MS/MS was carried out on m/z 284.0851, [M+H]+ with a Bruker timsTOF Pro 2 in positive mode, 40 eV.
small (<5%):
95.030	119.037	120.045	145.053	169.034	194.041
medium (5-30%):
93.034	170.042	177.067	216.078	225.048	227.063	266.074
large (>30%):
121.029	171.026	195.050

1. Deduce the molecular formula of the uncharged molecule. C12H11F2N3O3
2. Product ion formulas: 266.074 C12H10F2N3O2+, 227.063 C10H9F2N2O2+, 225.048 C10H7F2N2O2+, 93.034 C6H5O+
3. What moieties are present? amide; benzene ring
4. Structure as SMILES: c1(CC(=O)NC)noc(-c2ccc(OC(F)F)cc2)n1
